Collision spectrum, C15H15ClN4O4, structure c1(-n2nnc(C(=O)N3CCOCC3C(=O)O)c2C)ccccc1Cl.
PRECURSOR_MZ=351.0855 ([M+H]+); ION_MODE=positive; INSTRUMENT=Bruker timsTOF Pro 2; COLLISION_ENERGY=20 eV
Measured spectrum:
peakList = {84.045: 0.10, 86.061: 0.13, 130.050: 0.16, 152.027: 0.50, 166.043: 0.15, 178.043: 0.13, 192.022: 0.82, 192.058: 0.26, 194.037: 0.43, 210.032: 0.77, 220.027: 0.44, 238.035: 0.26, 249.079: 0.22, 277.075: 0.22, 305.080: 1.00, 323.079: 0.29, 351.086: 0.55}
Collision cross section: 175.2
